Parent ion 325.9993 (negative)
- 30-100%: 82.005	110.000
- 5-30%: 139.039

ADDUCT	[M-H]-
NEUTRAL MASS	327.0065
CANDIDATE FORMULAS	C14H11Cl2NO4 (+0.2 ppm), C7H10ClF4N3O3S (-0.5 ppm), C8H8F2N3O7P (-0.7 ppm), C8H12Cl2N5O3P (+3.3 ppm), C11H10N3O5PS (-4.0 ppm); 45 CHNOPSFCl formulas within 5 ppm
FORMULA	C14H11Cl2NO4
SMILES	CCOc1coc(C(=O)Nc2ccc(Cl)c(Cl)c2)cc1=O
NAME	N-(3,4-dichlorophenyl)-5-ethoxy-4-oxo-4H-pyran-2-carboxamide
INSTRUMENT	Orbitrap ID-X
COLLISION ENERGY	NCE 60
